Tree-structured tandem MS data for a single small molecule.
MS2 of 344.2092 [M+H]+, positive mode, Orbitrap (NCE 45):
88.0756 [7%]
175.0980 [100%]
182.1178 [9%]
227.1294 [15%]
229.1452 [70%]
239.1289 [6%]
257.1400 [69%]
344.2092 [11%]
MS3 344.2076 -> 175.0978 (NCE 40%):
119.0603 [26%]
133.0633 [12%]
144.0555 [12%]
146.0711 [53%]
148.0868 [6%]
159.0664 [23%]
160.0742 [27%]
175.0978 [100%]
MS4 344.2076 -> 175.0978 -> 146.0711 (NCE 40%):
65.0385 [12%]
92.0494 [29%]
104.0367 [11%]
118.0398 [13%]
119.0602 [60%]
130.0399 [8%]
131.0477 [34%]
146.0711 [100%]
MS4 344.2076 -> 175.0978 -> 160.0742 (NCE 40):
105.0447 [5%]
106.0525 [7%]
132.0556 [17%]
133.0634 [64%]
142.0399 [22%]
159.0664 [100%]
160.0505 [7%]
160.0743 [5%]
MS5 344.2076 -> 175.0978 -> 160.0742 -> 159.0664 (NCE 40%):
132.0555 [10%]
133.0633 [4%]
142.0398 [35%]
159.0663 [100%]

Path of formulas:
C18H26N5O2+ -(C9H15NO2)-> C9H11N4+ -(CH3N)-> C8H8N3+
C18H26N5O2+ -(C9H15NO2)-> C9H11N4+ -(CH3)-> C8H8N4+ -(H)-> C8H7N4+
MolecularFormula: C18H25N5O2. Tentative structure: CCc1c[nH]c2ncnc(N3CCC(C(=O)N4CCOCC4)CC3)c12.
